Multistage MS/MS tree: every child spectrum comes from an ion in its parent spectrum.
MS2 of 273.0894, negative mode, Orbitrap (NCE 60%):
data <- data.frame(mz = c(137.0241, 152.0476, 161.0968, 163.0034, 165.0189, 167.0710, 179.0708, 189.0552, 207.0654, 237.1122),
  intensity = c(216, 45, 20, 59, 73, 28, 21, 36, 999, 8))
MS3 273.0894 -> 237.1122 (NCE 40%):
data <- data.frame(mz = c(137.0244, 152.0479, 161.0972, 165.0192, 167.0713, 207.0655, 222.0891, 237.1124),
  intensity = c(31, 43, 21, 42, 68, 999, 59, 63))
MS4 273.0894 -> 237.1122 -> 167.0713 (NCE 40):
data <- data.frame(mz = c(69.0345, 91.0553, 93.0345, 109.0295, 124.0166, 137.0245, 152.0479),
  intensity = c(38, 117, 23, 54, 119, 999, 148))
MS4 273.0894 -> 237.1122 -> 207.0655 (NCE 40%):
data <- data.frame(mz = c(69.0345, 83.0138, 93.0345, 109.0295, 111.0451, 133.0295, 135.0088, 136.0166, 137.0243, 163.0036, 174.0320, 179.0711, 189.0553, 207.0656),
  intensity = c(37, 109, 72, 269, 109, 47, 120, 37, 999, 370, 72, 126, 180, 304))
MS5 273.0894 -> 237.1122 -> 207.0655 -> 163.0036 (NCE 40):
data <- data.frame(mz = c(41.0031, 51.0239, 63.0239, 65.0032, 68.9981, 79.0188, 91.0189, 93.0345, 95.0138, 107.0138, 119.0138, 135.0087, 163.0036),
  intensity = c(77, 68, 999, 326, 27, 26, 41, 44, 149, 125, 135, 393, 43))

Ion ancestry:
C13H18ClO4- -(ClH)-> C13H17O4- -(C4H6O)-> C9H11O3-
C13H18ClO4- -(ClH)-> C13H17O4- -(C2H6)-> C11H11O4- -(C3H8)-> C8H3O4-
1. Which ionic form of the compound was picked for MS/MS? [M+Cl]-
2. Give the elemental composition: C13H18O4
3. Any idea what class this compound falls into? Organooxygen compounds / Carbonyl compounds
4. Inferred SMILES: CCCC(=O)c1c(OC)cc(O)c(CC)c1O
5. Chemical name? Deoxyphomalone
6. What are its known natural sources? Leptosphaeria etheridgei
